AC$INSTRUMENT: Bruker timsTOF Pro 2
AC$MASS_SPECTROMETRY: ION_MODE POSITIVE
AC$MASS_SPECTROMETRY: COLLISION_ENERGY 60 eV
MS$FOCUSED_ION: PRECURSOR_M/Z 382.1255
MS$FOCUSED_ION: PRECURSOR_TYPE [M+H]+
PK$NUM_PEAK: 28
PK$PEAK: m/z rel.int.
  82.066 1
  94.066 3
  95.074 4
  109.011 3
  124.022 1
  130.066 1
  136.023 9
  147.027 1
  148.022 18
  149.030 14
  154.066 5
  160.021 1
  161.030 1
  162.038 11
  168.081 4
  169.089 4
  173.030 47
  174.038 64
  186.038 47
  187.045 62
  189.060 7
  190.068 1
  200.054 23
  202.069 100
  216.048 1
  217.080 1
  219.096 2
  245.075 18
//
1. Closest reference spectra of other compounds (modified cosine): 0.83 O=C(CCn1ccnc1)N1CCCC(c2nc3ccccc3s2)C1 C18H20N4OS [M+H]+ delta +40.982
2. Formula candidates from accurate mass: C17H23N3O3S2 (+0.4 ppm), C13H19F3N5O3P (+1.2 ppm), C17H26ClF2NS2 (+5.0 ppm); 125 CHNOPSFCl formulas within 10 ppm
3. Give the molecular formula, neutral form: C17H23N3O3S2
4. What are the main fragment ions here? 202.069 C12H12NS+, 186.038 C11H8NS+, 174.038 C10H8NS+
5. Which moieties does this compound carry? sulfone; urea; benzene ring; piperidine; thiazole
6. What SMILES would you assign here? CC(CS(C)(=O)=O)NC(=O)N1CCC(c2nc3ccccc3s2)CC1
